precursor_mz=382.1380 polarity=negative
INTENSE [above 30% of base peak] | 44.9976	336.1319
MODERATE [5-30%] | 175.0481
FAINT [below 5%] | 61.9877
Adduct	[M+HCOO]-
Neutral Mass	337.1402
Candidate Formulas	C15H15N9O (-0.5 ppm), C17H18F3N3O (-1.2 ppm), C12H24N3O6P (-1.4 ppm), C12H24FN5OS2 (-2.5 ppm); 22 CHNOPSFCl formulas within 5 ppm
Formula	C17H18F3N3O
Precursor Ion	C18H19F3N3O3-
Fragments	336.1319 C17H17F3N3O-; 175.0481 C7H6F3N2-
Neutral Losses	CH2O2 (formic acid from the adduct) to 336.1319
Groups	amide, benzene ring, pyrazole, trifluoromethyl
Smiles	Cc1ccccc1C(=O)NCCn1nc(C(F)(F)F)cc1C1CC1
Instrument	Orbitrap ID-X
Collision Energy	NCE 15%
